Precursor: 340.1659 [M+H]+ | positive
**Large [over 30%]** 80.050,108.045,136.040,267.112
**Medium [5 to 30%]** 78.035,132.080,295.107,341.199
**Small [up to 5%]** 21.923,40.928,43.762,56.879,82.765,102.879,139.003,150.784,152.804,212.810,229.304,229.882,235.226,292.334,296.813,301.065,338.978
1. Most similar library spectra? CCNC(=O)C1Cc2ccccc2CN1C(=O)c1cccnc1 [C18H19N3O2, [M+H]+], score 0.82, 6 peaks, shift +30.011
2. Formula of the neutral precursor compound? C19H21N3O3
3. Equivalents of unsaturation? 11
4. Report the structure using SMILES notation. CCNC(=O)C1Cc2ccccc2CN1C(=O)c1ccn(C)c(=O)c1
5. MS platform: Bruker timsTOF Pro 2
6. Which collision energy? stepped 20/40/60 eV
7. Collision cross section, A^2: 244.1
